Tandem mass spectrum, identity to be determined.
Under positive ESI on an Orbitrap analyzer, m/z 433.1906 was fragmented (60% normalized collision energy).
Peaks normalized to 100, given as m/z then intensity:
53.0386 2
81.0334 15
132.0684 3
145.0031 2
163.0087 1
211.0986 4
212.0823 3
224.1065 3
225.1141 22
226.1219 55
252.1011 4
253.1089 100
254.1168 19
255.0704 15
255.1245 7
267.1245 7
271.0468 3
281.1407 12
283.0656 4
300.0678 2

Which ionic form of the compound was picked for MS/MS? [M+H]+. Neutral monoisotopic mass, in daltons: 432.1831. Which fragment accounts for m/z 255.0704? C13H11N4S+. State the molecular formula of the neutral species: C21H28N4O4S. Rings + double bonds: 10. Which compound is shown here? RIP2 kinase inhibitor 2. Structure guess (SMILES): COCCOc1cc2nccc(Nc3n[nH]c(C)c3C)c2cc1S(=O)(=O)C(C)(C)C.
